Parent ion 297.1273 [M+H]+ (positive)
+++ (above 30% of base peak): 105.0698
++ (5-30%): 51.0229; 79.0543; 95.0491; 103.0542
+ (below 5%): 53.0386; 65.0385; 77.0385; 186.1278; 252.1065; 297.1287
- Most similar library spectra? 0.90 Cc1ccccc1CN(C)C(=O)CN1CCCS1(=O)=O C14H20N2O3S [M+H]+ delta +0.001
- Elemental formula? C14H20N2O3S
- What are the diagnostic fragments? 77.0385 = phenyl
- Groups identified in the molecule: amide, sulfone, secondary amine, benzene ring
- Assigned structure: O=S1(=O)CCC(NCc2cccc(C)c2)(C(N)=O)CC1
- MS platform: Orbitrap ID-X, MSn scans merged into one pseudo-MS2
- Energy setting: merged NCE 20/30/40/60
